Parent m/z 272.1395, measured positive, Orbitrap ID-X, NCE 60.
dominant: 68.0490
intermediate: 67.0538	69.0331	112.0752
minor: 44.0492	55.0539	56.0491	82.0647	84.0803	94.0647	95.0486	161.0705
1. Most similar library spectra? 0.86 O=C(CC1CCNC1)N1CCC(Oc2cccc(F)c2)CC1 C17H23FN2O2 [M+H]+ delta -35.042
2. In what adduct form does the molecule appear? [M+H]+
3. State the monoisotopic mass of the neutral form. 271.1321
4. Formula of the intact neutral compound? C15H17N3O2
5. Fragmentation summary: 112.0752 C6H10NO+; 94.0647 C6H8N+; 69.0331 C4H5O+; 68.0490 C4H6N+; 67.0538 C5H7+
6. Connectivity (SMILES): c1cc(NC(=O)CC2CCNC2)cc(-c2cnco2)c1
